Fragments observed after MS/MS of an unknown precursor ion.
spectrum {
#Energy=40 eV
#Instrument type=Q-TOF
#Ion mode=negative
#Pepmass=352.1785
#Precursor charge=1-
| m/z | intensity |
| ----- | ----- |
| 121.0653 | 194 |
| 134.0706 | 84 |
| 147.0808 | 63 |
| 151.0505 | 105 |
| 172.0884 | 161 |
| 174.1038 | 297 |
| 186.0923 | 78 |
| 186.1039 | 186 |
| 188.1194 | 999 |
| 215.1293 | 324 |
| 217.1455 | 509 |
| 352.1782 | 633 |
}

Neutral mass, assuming [M-H]-: 352.1785 + 1.0073 = 353.1858 Da.
Mass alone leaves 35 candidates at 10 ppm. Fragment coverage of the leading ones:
C19H23N5O2 +1.7 ppm, 100%
C14H24ClN9 +4.1 ppm, 100%
C14H21F2N9 -8.6 ppm, 100%
Coverage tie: C19H23N5O2 and C14H24ClN9. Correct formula C19H23N5O2, mass error +1.7 ppm, RDBE 11.
Which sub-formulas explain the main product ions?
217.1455 C12H17N4-, loss of C7H5NO2
215.1293 C12H15N4-, loss of C7H7NO2
188.1194 C11H14N3-, loss of C8H8N2O2
174.1038 C10H12N3-, loss of C9H10N2O2
121.0653 C8H9O-, loss of C11H13N5O
Bond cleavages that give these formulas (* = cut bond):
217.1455 *N1CC(c2nc(C3CC3)n[nH]2)C(C2CC2)C1
215.1293 *N1CC(c2nc(C3CC3)n[nH]2)C(C2CC2)C1
174.1038 *C(c1nc(C2CC2)n[nH]1)C(*)C1CC1
Our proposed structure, O=C(c1coc(C2CC2)n1)N1CC(c2nc(C3CC3)n[nH]2)C(C2CC2)C1, matches the formula C19H23N5O2.
